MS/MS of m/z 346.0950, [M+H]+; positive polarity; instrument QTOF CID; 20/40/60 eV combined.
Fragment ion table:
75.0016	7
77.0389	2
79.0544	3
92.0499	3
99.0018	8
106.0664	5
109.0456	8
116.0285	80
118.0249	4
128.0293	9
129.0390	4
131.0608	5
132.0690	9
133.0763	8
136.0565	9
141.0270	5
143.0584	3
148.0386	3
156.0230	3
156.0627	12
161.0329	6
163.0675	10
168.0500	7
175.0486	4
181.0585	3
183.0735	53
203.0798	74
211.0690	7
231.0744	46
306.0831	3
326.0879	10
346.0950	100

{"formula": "C13H14F3N5OS", "smiles": "C1CCCc2c(C(F)(F)F)nn(CC(=O)Nc3nnc(C)s3)c21"}
